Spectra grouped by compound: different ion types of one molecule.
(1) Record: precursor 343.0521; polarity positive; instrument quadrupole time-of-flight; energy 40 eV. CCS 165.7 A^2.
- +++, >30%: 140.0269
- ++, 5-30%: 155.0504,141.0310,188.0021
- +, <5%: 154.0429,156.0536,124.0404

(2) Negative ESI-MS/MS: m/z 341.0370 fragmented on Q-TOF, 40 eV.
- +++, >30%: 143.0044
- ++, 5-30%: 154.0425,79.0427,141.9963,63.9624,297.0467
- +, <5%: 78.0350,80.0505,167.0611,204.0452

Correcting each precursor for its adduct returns 342.0448 from 343.0521 as [M+H]+; 342.0443 from 341.0370 as [M-H]-.
From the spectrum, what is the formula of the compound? C14H15ClN2O4S. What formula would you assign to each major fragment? from the [M+H]+ precursor, 188.0021 C6H6NO4S+, 154.0429 C8H9ClN+, 140.0269 C7H7ClN+. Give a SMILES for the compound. c1ccc(Cl)c(N(CC)S(=O)(=O)c2cc(C(=O)O)n(C)c2)c1. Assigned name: 4-[(2-chlorophenyl)(ethyl)sulfamoyl]-1-methyl-1H-pyrrole-2-carboxylic acid.
